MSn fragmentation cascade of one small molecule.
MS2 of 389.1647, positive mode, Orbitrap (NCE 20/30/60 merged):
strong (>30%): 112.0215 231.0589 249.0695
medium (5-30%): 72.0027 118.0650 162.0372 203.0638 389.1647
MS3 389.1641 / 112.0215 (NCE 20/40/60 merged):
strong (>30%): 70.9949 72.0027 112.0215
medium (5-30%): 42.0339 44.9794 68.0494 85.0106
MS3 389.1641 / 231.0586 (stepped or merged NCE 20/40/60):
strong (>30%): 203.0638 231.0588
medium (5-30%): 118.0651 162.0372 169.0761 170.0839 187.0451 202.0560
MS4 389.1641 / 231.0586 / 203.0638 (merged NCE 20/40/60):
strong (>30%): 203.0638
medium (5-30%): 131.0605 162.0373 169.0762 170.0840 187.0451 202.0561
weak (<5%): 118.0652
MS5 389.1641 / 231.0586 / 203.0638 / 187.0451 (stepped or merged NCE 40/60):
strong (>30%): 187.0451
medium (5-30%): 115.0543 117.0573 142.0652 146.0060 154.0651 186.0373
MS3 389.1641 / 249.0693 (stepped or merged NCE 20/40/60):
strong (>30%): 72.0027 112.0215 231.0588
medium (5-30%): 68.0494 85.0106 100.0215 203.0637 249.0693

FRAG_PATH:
C19H25N4O3S+, minus C14H19N3O3 gives C5H6NS+
C19H25N4O3S+, minus C7H14N2O2 gives C12H11N2OS+, minus CO gives C11H11N2S+, minus H2N gives C11H9NS+
ADDUCT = [M+H]+
FORMULA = C19H24N4O3S
SMILES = COCC(=O)N1CCN(C(=O)c2cccc(NCc3nc(C)cs3)c2)CC1
